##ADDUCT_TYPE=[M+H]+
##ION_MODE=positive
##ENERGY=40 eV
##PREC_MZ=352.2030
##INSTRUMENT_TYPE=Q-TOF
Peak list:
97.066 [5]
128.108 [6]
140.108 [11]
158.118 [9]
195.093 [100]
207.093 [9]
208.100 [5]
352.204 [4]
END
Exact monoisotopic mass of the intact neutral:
351.1947
Which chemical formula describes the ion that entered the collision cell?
C21H26N3O2+
What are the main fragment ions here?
207.093 C14H11N2+; 195.093 C13H11N2+; 140.108 C8H14NO+
Write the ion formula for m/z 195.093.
C13H11N2+
Fragment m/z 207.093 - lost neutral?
C7H15NO2
Determine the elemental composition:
C21H25N3O2
Total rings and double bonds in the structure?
11
Functional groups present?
alcohol, tertiary amine, benzene ring, pyridine, imidazole
What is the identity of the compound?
4-{[methyl({2-phenylimidazo[1,2-a]pyridin-3-yl}methyl)amino]methyl}oxan-4-ol
Annotation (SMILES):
CN(Cc1c(-c2ccccc2)nc2ccccn12)CC1(O)CCOCC1
